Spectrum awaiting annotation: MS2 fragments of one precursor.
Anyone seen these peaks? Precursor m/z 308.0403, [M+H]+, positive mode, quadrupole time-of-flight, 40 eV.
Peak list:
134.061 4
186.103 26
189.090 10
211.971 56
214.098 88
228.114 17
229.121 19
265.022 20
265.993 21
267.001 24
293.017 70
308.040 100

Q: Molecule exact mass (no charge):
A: 307.0320
Q: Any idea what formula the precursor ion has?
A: C13H15BrN3O+
Q: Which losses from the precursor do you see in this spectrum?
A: CH3 (a methyl radical) to 293.017; Br (a bromine radical) to 229.121; BrH (hydrogen bromide) to 228.114
Q: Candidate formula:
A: C13H14BrN3O
Q: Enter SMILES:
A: COc1ccc(-c2nnc3n2CCCC3)cc1Br
